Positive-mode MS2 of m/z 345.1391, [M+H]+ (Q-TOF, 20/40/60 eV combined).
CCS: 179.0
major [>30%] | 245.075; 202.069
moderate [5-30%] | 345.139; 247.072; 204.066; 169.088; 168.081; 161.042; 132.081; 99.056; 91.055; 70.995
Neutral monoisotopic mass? 344.1307. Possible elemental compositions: C10H20N10S2 (+1.3 ppm), C12H23F2N2O5P (+1.6 ppm), C16H25ClN2O2S (-2.0 ppm), C17H20N4O2S (+3.3 ppm), C14H24ClF3N2S (+5.1 ppm); 69 CHNOPSFCl formulas within 10 ppm. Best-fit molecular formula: C17H20N4O2S. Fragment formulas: 245.075 C13H13N2OS+, 202.069 C12H12NS+, 99.056 C4H7N2O+, 91.055 C7H7+. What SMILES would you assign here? O=C1CN(C(=O)NCc2csc(CCc3ccccc3)n2)CCN1.
